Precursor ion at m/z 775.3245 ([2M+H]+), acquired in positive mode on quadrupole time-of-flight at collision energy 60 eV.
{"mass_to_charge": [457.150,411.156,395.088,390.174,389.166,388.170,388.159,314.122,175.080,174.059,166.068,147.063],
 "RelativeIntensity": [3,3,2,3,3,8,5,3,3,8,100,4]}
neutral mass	387.1594
formula	C20H22FN3O4
precursor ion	C40H45F2N6O8+
